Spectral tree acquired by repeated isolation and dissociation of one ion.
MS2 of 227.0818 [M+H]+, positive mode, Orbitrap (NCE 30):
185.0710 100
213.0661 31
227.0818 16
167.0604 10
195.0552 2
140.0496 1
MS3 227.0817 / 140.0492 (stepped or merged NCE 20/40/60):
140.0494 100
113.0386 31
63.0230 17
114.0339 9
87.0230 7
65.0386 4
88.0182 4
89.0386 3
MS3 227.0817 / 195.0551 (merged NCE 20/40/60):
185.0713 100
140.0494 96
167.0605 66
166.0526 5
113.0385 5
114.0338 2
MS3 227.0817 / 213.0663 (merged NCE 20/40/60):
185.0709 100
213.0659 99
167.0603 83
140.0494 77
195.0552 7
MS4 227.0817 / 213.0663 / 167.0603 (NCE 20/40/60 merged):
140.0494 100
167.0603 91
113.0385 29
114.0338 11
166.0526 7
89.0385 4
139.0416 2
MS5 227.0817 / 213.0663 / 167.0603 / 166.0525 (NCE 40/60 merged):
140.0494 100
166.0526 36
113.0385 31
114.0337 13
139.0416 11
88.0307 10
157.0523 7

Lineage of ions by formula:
C13H11N2O2+, minus CH4O gives C12H7N2O+
C13H11N2O2+, minus CH2 gives C12H9N2O2+, minus CH2O2 gives C11H7N2+, minus H gives C11H6N2+
1. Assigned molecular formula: C13H10N2O2
2. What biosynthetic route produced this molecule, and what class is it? Alkaloids / Tryptophan alkaloids / Carboline alkaloids
3. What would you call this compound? Methyl 9H-pyrido(3,4-b)indole-1-carboxylate
4. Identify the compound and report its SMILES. n1ccc2c([nH]c3ccccc32)c1C(=O)OC
